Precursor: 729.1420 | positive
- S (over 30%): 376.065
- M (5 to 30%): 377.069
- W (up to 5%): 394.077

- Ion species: [2M+Na]+
- Chemical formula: C16H19NO4S2
- Fragmentation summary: 376.065 C16H19NNaO4S2+
- Instrument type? Bruker timsTOF Pro 2
- CE: 40 eV
- Collision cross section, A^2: 267.3
